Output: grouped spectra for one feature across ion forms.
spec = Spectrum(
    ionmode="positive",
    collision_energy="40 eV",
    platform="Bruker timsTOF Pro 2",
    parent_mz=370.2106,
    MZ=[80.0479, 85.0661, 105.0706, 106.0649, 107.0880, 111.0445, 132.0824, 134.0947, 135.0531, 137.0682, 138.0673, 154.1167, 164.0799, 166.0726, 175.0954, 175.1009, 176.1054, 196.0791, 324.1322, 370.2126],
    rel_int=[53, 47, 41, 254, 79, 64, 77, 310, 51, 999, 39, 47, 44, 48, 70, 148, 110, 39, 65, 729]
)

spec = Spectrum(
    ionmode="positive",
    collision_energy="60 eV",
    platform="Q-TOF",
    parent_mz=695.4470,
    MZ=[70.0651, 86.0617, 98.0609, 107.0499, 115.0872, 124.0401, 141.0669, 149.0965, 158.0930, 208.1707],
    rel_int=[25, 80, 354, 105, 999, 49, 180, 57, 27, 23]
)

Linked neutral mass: 347.2214 from 370.2106 as [M+Na]+, 347.2199 from 695.4470 as [2M+H]+
What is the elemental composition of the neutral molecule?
C19H29N3O3
Annotated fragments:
from the [M+Na]+ precursor, 176.1054 C9H15NNaO+, 175.1009 C11H13NO+, 137.0682 C5H10N2NaO+, 132.0824 C9H10N+, 107.0880 C8H11+
Connectivity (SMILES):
CC(CCc1ccc(OC(C)C)cc1)NC(=O)N1CCC(C(N)=O)C1
